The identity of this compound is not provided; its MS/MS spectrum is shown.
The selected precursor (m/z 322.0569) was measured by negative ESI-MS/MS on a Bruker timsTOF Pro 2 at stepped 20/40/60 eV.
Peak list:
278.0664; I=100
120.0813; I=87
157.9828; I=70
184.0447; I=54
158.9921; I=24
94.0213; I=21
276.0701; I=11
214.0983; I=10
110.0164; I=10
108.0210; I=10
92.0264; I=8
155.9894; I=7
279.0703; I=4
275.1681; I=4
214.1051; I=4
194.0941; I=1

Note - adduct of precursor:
[M-H]-
Deduce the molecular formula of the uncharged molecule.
C15H14FNO4S
Structure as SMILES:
Cc1ccc(N(C)S(=O)(=O)c2ccc(F)c(C(=O)O)c2)cc1
